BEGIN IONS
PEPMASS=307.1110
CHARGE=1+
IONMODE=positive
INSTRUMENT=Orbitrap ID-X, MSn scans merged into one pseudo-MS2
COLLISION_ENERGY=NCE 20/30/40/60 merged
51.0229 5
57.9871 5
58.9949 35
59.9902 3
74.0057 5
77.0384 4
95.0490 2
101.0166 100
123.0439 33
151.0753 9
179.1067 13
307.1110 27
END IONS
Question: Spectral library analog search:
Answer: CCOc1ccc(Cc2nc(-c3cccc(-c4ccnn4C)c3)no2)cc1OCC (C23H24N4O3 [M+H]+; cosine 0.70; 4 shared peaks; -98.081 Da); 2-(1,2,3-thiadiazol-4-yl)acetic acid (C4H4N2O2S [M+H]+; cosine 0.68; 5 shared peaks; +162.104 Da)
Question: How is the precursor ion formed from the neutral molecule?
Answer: [M+H]+
Question: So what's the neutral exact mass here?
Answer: 306.1038
Question: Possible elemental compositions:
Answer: C15H18N2O3S (-0.3 ppm), C9H17F3N2O6 (-0.5 ppm), C7H20ClFN6O2S (-1.2 ppm), C8H15FN8O2S (+4.7 ppm), C10H13F3N6O2 (-4.9 ppm); 28 CHNOPSFCl formulas within 5 ppm
Question: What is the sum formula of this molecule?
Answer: C15H18N2O3S
Question: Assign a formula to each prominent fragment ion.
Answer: 179.1067 C11H15O2+; 151.0753 C9H11O2+; 101.0166 C3H5N2S+
Question: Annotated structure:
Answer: CCOc1cc(CC(=O)Nc2nccs2)ccc1OCC
